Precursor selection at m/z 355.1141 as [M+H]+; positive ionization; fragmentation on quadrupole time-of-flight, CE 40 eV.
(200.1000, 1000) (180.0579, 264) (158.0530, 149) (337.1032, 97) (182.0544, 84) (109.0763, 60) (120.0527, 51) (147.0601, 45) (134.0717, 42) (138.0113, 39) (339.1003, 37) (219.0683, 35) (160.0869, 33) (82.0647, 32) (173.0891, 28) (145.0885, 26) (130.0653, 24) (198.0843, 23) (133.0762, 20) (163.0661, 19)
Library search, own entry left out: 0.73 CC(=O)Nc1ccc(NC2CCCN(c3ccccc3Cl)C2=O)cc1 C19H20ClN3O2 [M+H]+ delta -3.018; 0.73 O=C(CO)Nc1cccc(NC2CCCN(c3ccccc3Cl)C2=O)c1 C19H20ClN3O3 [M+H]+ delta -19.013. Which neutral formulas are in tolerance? C13H18ClF3N4O2 (-0.6 ppm), C16H17ClF2N4O (+2.6 ppm), C16H16F6O2 (+3.9 ppm), C14H27O4PS2 (-5.7 ppm), C19H16ClFN4 (+5.8 ppm); 105 CHNOPSFCl formulas within 10 ppm. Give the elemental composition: C16H17ClF2N4O. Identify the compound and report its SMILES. O=C1C(Nc2cnn(CC(F)F)c2)CCCN1c1ccccc1Cl. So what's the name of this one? 1-(2-chlorophenyl)-3-{[1-(2,2-difluoroethyl)-1H-pyrazol-4-yl]amino}piperidin-2-one.
